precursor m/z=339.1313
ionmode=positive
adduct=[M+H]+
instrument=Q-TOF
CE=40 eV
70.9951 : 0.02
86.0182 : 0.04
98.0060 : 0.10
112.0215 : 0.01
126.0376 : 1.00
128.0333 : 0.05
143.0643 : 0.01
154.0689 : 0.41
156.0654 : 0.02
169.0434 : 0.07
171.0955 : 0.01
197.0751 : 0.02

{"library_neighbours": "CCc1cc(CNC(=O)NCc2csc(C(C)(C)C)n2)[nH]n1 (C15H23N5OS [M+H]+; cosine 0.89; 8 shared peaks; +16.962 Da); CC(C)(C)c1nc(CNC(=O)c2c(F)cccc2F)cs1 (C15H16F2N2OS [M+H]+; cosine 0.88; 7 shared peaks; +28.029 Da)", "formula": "C15H22N4OS2", "smiles": "Cc1nc(CNC(=O)NCc2csc(C(C)(C)C)n2)sc1C"}
